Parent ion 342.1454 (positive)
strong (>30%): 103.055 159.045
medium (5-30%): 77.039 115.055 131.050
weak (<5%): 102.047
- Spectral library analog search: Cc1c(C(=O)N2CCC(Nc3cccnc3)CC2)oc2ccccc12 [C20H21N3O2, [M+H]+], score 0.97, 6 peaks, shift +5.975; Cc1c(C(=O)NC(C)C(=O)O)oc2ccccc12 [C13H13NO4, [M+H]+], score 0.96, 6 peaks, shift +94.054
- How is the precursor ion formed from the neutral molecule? [M+H]+
- What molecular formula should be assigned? C18H19N3O4
- Which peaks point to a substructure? 77.039 = phenyl
- SMILES: COC1CC(c2nc(C)no2)N(C(=O)c2oc3ccccc3c2C)C1
- Instrument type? Bruker timsTOF Pro 2
- CE: 60 eV
- CCS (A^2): 177.7
